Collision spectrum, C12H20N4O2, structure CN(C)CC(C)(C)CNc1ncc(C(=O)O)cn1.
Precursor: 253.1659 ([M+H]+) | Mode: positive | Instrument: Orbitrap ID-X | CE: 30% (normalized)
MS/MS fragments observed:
46.0652	2
58.0651	10
114.1277	14
140.0455	3
152.0454	30
208.1081	100
253.1660	8
